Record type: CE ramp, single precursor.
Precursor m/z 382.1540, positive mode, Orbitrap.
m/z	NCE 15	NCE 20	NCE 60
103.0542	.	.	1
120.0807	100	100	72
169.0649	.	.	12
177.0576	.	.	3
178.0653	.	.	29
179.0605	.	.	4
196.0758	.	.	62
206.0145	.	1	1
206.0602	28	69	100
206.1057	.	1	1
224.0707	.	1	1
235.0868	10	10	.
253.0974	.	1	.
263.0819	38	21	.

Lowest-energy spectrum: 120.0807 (C8H10N+) on top. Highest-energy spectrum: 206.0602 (C14H8NO+) on top.
Adduct	[M+H]+
Formula	C24H19N3O2
Smiles	N#Cc1ccccc1-c1ccccc1C(=O)NCC(=O)N1CCc2ccccc21
